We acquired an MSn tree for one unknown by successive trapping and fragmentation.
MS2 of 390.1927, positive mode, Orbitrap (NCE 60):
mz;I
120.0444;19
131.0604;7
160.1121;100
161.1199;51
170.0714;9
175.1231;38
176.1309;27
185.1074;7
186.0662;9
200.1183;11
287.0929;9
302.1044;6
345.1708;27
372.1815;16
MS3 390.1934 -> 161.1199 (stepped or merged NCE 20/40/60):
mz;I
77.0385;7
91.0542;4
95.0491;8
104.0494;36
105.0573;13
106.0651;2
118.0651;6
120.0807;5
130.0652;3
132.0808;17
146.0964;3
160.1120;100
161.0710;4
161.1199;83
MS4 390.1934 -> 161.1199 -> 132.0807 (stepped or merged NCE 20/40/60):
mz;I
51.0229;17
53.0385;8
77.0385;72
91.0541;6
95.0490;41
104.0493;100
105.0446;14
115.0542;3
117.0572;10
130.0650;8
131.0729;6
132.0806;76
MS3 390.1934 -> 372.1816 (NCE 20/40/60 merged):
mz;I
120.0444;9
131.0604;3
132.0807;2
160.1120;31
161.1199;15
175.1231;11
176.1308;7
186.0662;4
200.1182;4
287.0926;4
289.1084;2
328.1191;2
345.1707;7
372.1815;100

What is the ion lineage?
C22H24N5O2+ -(C11H9N4O2)-> C11H15N+ -(C2H5)-> C9H10N+
C22H24N5O2+ -(H2O)-> C22H22N5O+
What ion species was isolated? [M+H]+. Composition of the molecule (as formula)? C22H23N5O2. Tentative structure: O=C(O)c1ccccc1Nc1ccnc(Nc2ccc(N3CCCCC3)cc2)n1.
